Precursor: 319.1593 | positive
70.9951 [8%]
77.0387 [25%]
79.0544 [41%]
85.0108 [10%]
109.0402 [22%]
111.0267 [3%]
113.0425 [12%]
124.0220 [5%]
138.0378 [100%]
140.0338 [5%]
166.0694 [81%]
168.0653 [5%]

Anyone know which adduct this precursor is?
[M+H]+
Which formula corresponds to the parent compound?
C16H22N4OS
Assign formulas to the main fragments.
166.0694 C9H12NS+, 138.0378 C7H8NS+, 109.0402 C5H5N2O+
Compound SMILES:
CCn1nc(C)cc1C(=O)NC(C)c1nc2c(s1)CCCC2
Instrument:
Bruker timsTOF Pro 2
Collision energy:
60 eV
Collision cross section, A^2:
180.8
